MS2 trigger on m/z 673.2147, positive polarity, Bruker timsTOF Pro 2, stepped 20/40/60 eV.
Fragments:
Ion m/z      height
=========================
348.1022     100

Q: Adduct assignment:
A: [2M+Na]+
Q: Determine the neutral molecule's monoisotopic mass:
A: 325.1126
Q: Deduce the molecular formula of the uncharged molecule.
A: C16H17F2NO4
